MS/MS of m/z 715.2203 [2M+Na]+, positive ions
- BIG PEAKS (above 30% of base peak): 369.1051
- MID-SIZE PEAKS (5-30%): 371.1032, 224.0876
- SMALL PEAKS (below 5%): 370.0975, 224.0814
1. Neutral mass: 346.1163
2. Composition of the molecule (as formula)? C15H20F2N2O3S
3. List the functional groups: amide, sulfone, tertiary amine, benzene ring, aryl fluoride
4. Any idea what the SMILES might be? C1C(CC(=O)N(C)Cc2ccc(F)cc2F)N(C)CCS1(=O)=O
5. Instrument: Bruker timsTOF Pro 2
6. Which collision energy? 60 eV
7. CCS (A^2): 254.0
